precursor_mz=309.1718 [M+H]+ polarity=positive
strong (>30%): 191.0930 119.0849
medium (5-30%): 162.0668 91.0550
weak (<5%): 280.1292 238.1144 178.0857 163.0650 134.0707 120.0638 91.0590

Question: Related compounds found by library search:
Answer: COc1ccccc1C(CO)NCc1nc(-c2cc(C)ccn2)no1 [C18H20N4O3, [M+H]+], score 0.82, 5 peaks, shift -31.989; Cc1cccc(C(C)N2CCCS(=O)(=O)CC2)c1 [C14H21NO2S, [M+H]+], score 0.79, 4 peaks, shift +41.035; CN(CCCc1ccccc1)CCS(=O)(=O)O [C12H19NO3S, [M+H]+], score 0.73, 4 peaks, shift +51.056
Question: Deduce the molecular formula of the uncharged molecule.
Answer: C18H20N4O
Question: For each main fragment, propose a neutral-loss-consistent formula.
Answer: 191.0930 C9H11N4O+; 162.0668 C8H8N3O+; 119.0849 C9H11+; 91.0550 C7H7+
Question: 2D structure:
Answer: CCC(NCc1nc(-c2cc(C)ccn2)no1)c1ccccc1
Question: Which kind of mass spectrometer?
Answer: Bruker timsTOF Pro 2
Question: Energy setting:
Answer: 20 eV
Question: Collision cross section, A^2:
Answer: 170.6
